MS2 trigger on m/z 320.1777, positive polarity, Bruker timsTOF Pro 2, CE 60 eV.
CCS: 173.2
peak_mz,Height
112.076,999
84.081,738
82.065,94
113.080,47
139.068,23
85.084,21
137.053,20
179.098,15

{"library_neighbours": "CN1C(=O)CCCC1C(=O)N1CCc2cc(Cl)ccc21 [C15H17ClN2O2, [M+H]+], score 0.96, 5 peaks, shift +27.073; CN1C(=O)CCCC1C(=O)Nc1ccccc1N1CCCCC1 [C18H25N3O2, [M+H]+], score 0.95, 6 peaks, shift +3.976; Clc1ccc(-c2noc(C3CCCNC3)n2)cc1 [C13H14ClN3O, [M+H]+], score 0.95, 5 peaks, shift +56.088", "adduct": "[M+H]+", "candidate_formulas": "C17H22FN3O2 (+2.6 ppm), C20H21N3O (+6.1 ppm), C12H25N5O3S (+8.2 ppm); 22 CHNOPSFCl formulas within 10 ppm", "formula": "C17H22FN3O2", "smiles": "CN1C(=O)CCCC1C(=O)Nc1c(F)cccc1N1CCCC1", "name": "N-[2-fluoro-6-(pyrrolidin-1-yl)phenyl]-1-methyl-6-oxopiperidine-2-carboxamide"}
